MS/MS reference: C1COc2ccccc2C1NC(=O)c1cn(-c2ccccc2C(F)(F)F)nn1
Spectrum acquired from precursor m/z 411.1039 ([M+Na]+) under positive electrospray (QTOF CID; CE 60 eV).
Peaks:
77.0381:39 [C6H5+]
103.0534:32 [C8H7+]
105.0748:19
117.0676:20
129.0706:29
133.0649:100 [C9H9O+]
184.0371:18 [C9H7NNaO2+]
230.0846:21
Ion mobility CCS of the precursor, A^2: 202.2
